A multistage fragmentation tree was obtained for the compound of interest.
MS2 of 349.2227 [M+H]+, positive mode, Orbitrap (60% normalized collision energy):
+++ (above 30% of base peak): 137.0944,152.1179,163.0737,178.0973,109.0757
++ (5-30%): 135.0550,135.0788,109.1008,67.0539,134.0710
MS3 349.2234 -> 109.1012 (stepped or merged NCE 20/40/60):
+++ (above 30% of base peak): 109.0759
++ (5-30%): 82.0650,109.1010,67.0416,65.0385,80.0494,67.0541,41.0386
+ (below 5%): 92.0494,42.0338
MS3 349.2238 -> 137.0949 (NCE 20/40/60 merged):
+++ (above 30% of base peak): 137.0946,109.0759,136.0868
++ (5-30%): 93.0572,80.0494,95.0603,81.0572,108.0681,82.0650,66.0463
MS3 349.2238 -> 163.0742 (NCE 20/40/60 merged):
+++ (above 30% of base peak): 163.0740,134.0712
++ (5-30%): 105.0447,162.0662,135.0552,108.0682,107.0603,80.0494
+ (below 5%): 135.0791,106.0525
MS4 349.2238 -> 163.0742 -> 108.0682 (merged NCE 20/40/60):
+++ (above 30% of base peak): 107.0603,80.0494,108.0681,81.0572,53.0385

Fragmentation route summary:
C18H29N4O3+ -(C10H16N4O3)-> C8H13+
C18H29N4O3+ -(C11H18NO3)-> C7H11N3+
C18H29N4O3+ -(C10H20NO2)-> C8H9N3O+ -(C2HNO)-> C6H8N2+
formula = C18H28N4O3
smiles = Cc1ccc(NC(=O)NC(C)C2CC(C(=O)O)C2(C)C)c(N(C)C)n1
